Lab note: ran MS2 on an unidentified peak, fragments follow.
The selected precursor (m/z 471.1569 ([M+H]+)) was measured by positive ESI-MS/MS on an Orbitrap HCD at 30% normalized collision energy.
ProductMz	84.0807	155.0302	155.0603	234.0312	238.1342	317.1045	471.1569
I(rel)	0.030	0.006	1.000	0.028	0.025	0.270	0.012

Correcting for [M+H]+, the parent compound comes out at 471.1569 - 1.0073 = 470.1496 Da.
Mass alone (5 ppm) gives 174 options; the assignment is C23H21F3N6S, error -0.9 ppm, RDBE 15.
Fragment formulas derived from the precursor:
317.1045 C13H16F3N4S+, loss of C10H6N2
155.0603 C10H7N2+, loss of C13H15F3N4S
Bond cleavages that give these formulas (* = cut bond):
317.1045 *N1CCC(Nc2ncnc3sc(CC(F)(F)F)cc23)CC1
155.0603 *Cc1ccc2[nH]c(C#N)cc2c1
The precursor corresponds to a C23H21F3N6S species with structure N#Cc1cc2cc(CN3CCC(Nc4ncnc5sc(CC(F)(F)F)cc45)CC3)ccc2[nH]1.
Exact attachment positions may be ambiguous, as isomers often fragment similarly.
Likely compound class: Organoheterocyclic compounds > Thienopyrimidines
